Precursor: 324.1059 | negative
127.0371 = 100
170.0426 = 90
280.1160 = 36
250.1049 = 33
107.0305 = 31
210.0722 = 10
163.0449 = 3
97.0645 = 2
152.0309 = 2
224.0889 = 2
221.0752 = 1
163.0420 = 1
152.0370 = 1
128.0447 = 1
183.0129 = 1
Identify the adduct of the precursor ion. [M-H]-
How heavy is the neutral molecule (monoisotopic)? 325.1126
Which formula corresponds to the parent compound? C16H17F2NO4
Report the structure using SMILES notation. C1COCC2CN(C(=O)c3ccc(C(F)F)cc3)CC12C(=O)O
Compound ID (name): (3aS,7aS)-2-[4-(difluoromethyl)benzoyl]-octahydropyrano[3,4-c]pyrrole-7a-carboxylic acid
Which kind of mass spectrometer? Bruker timsTOF Pro 2
Collision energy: 40 eV
CCS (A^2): 178.8
